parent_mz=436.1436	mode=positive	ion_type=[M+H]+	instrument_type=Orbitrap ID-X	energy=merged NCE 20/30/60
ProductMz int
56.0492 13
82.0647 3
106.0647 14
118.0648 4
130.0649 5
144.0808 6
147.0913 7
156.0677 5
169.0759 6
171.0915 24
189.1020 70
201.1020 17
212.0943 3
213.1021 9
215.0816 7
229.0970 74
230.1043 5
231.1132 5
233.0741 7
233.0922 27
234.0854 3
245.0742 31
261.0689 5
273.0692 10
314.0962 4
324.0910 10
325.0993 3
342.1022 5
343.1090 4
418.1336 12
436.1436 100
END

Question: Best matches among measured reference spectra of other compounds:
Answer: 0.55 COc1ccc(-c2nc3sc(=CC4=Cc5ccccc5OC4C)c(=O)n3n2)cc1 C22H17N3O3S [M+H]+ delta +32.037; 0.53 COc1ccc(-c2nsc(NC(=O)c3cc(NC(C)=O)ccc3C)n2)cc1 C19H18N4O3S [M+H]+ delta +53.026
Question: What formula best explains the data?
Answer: C22H21N5O3S
Question: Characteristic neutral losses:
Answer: H2O (water) to 418.1336
Question: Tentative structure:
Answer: Cc1c(C(=O)CSc2n[nH]c(COc3ccccc3)n2)c(=O)n(-c2ccccc2)n1C
